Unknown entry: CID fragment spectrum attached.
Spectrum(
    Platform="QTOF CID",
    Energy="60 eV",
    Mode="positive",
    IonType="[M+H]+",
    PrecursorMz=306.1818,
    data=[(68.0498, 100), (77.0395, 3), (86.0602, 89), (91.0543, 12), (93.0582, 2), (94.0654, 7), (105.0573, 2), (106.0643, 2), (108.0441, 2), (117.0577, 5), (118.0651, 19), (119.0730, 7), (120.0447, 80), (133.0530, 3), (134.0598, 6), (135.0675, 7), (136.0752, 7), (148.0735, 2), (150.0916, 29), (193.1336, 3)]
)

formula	C16H23N3O3
name	5-[4-(2-methoxyphenyl)piperazine-1-carbonyl]pyrrolidin-3-ol
smiles	COc1ccccc1N1CCN(C(=O)C2CC(O)CN2)CC1
